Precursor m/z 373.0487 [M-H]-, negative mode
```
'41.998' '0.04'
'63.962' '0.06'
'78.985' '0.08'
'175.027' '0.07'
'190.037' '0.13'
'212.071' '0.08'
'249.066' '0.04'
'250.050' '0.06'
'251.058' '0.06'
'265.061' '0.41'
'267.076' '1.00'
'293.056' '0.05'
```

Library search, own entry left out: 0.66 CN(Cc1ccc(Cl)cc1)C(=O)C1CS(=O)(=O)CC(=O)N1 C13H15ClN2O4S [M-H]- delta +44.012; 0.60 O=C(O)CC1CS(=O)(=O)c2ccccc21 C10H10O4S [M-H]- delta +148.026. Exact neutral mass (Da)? 374.0573. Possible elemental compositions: C23H9F3O2 (+1.4 ppm), C11H12F5N4O3P (-2.0 ppm), C17H14N2O6S (-3.4 ppm); 97 CHNOPSFCl formulas within 5 ppm. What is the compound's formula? C17H14N2O6S. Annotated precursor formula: C17H13N2O6S-. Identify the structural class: 1-benzopyrans. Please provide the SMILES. c1(Oc2cc3c(=O)c(NC=O)coc3cc2NS(C)(=O)=O)ccccc1. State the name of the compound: Iguratimod. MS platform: Orbitrap ID-X. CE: NCE 60%.
